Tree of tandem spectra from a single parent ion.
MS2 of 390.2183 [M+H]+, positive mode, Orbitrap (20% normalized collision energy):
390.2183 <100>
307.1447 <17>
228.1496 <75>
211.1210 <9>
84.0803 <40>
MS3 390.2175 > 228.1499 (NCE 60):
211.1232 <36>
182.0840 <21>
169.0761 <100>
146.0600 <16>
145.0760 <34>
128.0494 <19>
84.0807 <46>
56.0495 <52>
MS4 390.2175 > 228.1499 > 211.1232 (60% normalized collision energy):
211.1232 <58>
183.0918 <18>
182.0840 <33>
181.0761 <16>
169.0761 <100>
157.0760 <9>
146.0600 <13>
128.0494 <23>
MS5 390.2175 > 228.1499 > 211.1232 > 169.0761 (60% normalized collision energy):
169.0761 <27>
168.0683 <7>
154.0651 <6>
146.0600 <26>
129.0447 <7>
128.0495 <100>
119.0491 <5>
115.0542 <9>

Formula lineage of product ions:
C24H28N3O2+ -(C10H10O2)-> C14H18N3+ -(H3N)-> C14H15N2+ -(C3H6)-> C11H9N2+
FORMULA: C24H27N3O2
SMILES: COc1ccc(CCC(=O)N(c2nccc3ccccc23)C2CCCNC2)cc1
NAME: R-IMPP
